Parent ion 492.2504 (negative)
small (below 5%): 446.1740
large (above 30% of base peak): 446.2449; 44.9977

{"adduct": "[M+HCOO]-", "candidate_formulas": "C27H33N3O3 (0.0 ppm), C18H35FN7O3P (-0.2 ppm), C19H37N5O5S (+1.5 ppm), C17H40ClFN5O3P (-4.3 ppm); 44 CHNOPSFCl formulas within 5 ppm", "formula": "C27H33N3O3", "precursor_ion": "C28H34N3O5-", "smiles": "CC1CCN(C(=O)C2CCN(C(=O)Nc3cccc(-c4ccc5c(c4)CCO5)c3)CC2)CC1", "instrument": "Orbitrap ID-X", "collision_energy": "NCE 20"}
